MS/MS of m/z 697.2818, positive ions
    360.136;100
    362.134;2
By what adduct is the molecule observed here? [2M+Na]+. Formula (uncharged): C16H23N3O3S. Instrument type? Bruker timsTOF Pro 2. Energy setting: 20 eV. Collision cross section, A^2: 250.4.
